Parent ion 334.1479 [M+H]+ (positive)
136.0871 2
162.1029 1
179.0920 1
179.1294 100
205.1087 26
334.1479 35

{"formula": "C16H17F2N5O", "fragments": "205.1087 C10H13N4O+, 179.1294 C9H15N4+", "smiles": "Cc1ccc(N2CCN(C(=O)Nc3cc(F)cc(F)c3)CC2)nn1", "name": "N-(3,5-difluorophenyl)-4-(6-methylpyridazin-3-yl)piperazine-1-carboxamide", "instrument": "Orbitrap ID-X", "collision_energy": "NCE 20%"}
